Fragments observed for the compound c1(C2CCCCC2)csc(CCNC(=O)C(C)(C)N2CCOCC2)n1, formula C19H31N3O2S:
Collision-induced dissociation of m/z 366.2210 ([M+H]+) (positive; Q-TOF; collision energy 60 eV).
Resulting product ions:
MZ 84.081 INT 14 = C5H10N+, MZ 128.108 INT 100 = C7H14NO+, MZ 182.100 INT 3 = C10H16NS+, MZ 194.101 INT 17 = C11H16NS+
